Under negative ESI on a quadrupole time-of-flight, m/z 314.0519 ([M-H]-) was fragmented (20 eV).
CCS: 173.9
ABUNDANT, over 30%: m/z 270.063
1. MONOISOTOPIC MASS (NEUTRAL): 315.0599
2. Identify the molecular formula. C13H17NO4S2
3. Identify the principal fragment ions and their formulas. 270.063 C12H16NO2S2-
4. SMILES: Cc1cc(S(=O)(=O)N2CC3CCCC3C2)sc1C(=O)O
